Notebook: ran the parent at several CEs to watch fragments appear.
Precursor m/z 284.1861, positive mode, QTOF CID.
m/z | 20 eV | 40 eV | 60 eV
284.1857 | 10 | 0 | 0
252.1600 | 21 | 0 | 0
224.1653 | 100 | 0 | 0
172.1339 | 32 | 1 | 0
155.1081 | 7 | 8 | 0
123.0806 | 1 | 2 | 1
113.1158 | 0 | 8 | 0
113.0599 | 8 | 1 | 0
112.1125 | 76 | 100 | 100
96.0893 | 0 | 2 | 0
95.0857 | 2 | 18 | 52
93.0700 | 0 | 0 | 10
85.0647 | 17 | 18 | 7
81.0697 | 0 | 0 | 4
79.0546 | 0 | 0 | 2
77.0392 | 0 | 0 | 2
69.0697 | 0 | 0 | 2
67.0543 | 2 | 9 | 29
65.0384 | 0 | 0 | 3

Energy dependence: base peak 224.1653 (C13H22NO2+) at low CE -> 112.1125 (C7H14N+) at high CE.
1. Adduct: [M+H]+
2. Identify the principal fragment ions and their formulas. 252.1600 C14H22NO3+; 224.1653 C13H22NO2+; 172.1339 C9H18NO2+; 112.1125 C7H14N+; 95.0857 C7H11+; 85.0647 C5H9O+; 67.0543 C5H7+
3. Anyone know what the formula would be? C15H25NO4
4. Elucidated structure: COC(=O)C1(NC(=O)C2CCOCC2)CCCCCC1
